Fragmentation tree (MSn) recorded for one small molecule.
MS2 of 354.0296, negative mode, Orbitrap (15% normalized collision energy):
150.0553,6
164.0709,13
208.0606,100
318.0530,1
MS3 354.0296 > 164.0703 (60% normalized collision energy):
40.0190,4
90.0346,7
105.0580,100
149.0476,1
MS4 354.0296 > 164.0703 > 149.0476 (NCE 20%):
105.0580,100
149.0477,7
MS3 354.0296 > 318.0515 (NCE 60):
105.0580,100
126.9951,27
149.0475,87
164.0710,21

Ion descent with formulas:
C16H14Cl2NO4- -(ClH)-> C16H13ClNO4-
- Adduct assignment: [M-H]-
- Formula: C16H15Cl2NO4
- Annotation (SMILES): c1ccc(Cl)c(Cl)c1C1C(C(=O)O)=C(C)NC(C)=C1C(=O)OC
